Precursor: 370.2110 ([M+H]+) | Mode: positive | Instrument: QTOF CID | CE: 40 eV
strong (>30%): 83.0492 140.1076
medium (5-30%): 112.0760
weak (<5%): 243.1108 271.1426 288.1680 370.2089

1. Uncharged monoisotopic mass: 369.2028
2. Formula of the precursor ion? C19H27F3N3O+
3. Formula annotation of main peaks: 140.1076 C8H14NO+; 112.0760 C6H10NO+; 83.0492 C5H7O+
4. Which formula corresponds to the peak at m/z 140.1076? C8H14NO+
5. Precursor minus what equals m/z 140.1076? C11H13F3N2
6. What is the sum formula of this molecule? C19H26F3N3O
7. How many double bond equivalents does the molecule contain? 7
8. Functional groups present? amide; tertiary amine; aniline nitrogen; benzene ring; piperazine; trifluoromethyl
9. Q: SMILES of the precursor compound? CC1CC1C(=O)NCCCN1CCN(c2cccc(C(F)(F)F)c2)CC1
10. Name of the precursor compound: 2-methyl-N-(3-{4-[3-(trifluoromethyl)phenyl]piperazin-1-yl}propyl)cyclopropane-1-carboxamide
